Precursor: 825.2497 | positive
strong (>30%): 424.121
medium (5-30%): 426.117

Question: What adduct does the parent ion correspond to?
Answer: [2M+Na]+
Question: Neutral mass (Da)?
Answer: 401.1306
Question: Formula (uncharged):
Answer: C21H21ClFN3O2
Question: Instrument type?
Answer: Bruker timsTOF Pro 2
Question: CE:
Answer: 40 eV
Question: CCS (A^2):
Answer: 270.6
